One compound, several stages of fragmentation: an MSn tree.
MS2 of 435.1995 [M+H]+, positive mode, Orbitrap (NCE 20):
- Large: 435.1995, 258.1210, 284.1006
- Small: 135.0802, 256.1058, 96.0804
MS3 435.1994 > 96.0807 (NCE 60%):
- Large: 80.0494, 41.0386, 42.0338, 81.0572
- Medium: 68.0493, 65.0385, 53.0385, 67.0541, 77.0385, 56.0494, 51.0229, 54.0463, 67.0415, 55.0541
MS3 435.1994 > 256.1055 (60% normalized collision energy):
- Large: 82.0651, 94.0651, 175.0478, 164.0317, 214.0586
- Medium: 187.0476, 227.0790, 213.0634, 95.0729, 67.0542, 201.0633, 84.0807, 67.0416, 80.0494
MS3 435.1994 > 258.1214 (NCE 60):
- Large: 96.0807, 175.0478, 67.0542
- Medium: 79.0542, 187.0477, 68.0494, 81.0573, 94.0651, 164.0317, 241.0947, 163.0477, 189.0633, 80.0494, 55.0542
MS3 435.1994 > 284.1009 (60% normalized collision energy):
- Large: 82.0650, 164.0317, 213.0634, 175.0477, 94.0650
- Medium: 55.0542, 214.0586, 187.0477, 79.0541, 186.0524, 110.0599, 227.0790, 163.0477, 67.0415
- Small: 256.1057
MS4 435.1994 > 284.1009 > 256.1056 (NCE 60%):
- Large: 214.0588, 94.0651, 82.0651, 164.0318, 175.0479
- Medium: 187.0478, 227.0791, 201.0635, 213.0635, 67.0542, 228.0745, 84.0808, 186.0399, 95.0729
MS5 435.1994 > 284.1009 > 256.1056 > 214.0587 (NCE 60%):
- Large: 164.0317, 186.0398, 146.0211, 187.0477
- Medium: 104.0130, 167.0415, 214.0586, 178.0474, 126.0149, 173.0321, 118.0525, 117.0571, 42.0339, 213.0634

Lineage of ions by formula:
C22H26F3N4O2+ -(C16H16F3N3O2)-> C6H10N+
C22H26F3N4O2+ -(C10H13NO2)-> C12H13F3N3+
C22H26F3N4O2+ -(C10H11NO2)-> C12H15F3N3+
C22H26F3N4O2+ -(C9H13NO)-> C13H13F3N3O+ -(CO)-> C12H13F3N3+ -(C3H6)-> C9H7F3N3+
1. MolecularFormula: C22H25F3N4O2
2. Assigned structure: C1C2CCN(C(=O)NCCc3ccc(OC)cc3)C2CN1c1ccc(C(F)(F)F)cn1
